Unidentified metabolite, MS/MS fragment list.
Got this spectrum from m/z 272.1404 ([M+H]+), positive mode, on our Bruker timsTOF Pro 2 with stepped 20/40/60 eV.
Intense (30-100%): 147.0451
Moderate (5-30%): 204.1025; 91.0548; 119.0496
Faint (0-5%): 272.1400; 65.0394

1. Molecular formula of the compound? C15H17N3O2
2. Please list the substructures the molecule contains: amide; benzene ring; pyrazole
3. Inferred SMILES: CC(Cn1cccn1)NC(=O)c1ccc2c(c1)CCO2
